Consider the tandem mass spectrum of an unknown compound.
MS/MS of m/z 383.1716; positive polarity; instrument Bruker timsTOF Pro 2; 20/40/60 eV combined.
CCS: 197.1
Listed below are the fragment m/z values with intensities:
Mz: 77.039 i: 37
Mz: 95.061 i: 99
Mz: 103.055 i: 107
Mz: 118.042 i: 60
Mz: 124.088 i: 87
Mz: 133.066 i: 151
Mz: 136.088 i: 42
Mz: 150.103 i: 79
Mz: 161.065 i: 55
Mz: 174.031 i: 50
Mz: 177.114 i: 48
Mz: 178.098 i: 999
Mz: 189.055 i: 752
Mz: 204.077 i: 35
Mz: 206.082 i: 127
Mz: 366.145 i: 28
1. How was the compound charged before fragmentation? [M+H]+
2. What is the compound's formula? C20H22N4O4
3. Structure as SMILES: o1c(C(=O)NC2CCC(=O)NC2c2cnn(C)c2)c(C)c2cccc(OC)c12
